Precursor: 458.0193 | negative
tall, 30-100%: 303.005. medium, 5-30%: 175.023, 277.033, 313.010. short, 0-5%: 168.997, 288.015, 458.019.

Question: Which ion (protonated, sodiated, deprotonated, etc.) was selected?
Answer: [M-H]-
Question: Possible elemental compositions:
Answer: C18H11Cl2F4N5O (-2.4 ppm), C14H20ClFN3O5PS2 (+2.4 ppm), C19H8F3N5O4S (+3.6 ppm); 187 CHNOPSFCl formulas within 5 ppm
Question: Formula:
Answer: C18H11Cl2F4N5O
Question: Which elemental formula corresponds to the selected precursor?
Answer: C18H10Cl2F4N5O-
Question: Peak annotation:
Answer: 303.005 C11H4ClF4N4-, 175.023 C5H2F3N4-, 168.997 C7H3ClFN2-
Question: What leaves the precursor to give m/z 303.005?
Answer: C7H6ClNO
Question: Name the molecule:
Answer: Parimifasor
Question: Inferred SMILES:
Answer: c1c(Cl)cc(F)cc1NC(=Nc1cc(C(F)(F)F)[nH]n1)NC(=O)c1cccc(Cl)c1
Question: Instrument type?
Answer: Orbitrap ID-X
Question: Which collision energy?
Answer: 30% (normalized)
